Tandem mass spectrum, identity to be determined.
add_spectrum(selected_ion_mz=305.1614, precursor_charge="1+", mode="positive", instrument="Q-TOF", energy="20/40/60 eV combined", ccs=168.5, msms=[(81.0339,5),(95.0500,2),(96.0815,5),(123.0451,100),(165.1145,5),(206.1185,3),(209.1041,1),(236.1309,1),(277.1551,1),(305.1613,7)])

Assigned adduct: [M+H]+. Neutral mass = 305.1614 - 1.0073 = 304.1541 Da.
Searched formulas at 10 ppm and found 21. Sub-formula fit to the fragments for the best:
C12H21FN4O4 -1.8 ppm, 100%
C15H20N4O3 +1.9 ppm, 100%
C10H21ClN8O +4.7 ppm, 99%
Tied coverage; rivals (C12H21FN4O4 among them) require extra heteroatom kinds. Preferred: C15H20N4O3, +1.9 ppm, RDBE 8.
Major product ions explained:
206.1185 C12H16NO2+, loss of C3H5N3O
165.1145 C8H13N4+, loss of C7H8O3
123.0451 C7H7O2+, loss of C8H14N4O
96.0815 C6H10N+, loss of C9H11N3O3
81.0339 C5H5O+, loss of C10H16N4O2
Suggested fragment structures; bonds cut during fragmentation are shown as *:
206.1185 *C1(*)CCCN(C(=O)c2cc(C)oc2C)C1
165.1145 *N1CCCC(*)(Cn2ccnn2)C1
123.0451 *C(=O)c1cc(C)oc1C
The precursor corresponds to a C15H20N4O3 species with structure n1nccn1CC1(O)CCCN(C(=O)c2cc(C)oc2C)C1.
